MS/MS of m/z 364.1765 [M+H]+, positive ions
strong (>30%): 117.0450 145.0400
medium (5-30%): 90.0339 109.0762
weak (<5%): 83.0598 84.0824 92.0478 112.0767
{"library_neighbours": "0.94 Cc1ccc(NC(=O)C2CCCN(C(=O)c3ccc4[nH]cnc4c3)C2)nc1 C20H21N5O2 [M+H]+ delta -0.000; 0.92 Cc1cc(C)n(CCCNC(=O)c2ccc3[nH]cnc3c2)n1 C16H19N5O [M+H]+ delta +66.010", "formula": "C20H21N5O2", "fragments": "145.0400 C8H5N2O+, 117.0450 C7H5N2+, 109.0762 C6H9N2+, 90.0339 C6H4N+", "smiles": "Cc1ccc(NC(=O)C2CCN(C(=O)c3ccc4[nH]cnc4c3)CC2)nc1", "instrument": "Bruker timsTOF Pro 2", "collision_energy": "60 eV", "ccs": "187.3"}
